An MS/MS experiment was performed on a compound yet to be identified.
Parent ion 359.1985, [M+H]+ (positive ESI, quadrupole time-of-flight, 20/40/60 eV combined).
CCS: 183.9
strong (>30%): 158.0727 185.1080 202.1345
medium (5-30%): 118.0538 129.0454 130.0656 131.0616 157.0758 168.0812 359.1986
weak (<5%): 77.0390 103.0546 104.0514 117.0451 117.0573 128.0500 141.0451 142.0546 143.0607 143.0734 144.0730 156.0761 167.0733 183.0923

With [M+H]+ as the ion type, we get M = 359.1985 - 1.0073 = 358.1912.
Within 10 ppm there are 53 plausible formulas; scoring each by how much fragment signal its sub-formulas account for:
C18H23FN6O -1.4 ppm, 99%
C21H22N6 +1.8 ppm, 96%
C20H27ClN4 -3.4 ppm, 97%
Candidate C21H22N6 preferred (+1.8 ppm, RDBE 14); candidates such as C18H23FN6O achieve the same coverage only with more heteroatom kinds.
Sub-formulas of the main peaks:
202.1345 C12H16N3+, loss of C9H7N3
185.1080 C12H13N2+, loss of C9H10N4
158.0727 C9H8N3+, loss of C12H15N3
131.0616 C8H7N2+, loss of C13H16N4
130.0656 C9H8N+, loss of C12H15N5
Structural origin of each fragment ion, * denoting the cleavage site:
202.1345 *NC1CCCN(c2ccccc2C#N)C1
185.1080 *C1CCCN(c2ccccc2C#N)C1
158.0727 *Cc1c[nH]nc1-c1cccnc1
It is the C21H22N6 compound drawn as N#Cc1ccccc1N1CCCC(NCc2c[nH]nc2-c2cccnc2)C1.
